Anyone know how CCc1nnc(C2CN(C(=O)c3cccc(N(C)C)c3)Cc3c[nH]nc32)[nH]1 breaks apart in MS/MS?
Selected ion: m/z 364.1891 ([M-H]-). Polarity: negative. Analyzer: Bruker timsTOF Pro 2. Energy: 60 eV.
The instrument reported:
- 78.035 | 19 [C5H4N-]
- 91.029 | 30 [C5H3N2-]
- 105.046 | 100 [C6H5N2-]
- 106.041 | 12 [C5H4N3-]
- 117.044 | 15 [C7H5N2-]
- 122.070 | 8 [C6H8N3-]
- 131.050 | 16 [C9H7O-]
- 135.068 | 17
- 161.085 | 17
- 171.056 | 14
- 188.095 | 20
- 200.090 | 10 [C10H10N5-]
